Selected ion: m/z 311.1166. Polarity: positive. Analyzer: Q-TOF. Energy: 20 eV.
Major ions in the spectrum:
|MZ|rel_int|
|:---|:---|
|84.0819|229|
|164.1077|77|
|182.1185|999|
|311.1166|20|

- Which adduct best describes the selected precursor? [M+H]+
- Which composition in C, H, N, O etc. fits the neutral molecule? C15H19ClN2O3
- Fragment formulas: 182.1185 C10H16NO2+; 164.1077 C10H14NO+; 84.0819 C5H10N+
- Any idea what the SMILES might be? O=C(N1CCCC(Oc2ccc(Cl)cn2)C1)C1(O)CCC1
